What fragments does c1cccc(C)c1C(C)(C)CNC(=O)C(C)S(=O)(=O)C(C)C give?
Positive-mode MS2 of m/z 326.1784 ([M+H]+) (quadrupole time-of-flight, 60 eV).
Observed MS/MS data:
S [> 30 %]: m/z 105.0702
M [5–30 %]: m/z 72.0805 [C4H10N+] 77.0384 [C6H5+] 79.0541 [C6H7+] 86.0599 [C4H8NO+] 91.0546 [C7H7+] 103.0545 112.0762 119.0859 [C9H11+] 157.0655 [C11H9O+]
W [≤ 5 %]: m/z 77.0053 [C2H5OS+]
Collision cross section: 173.8
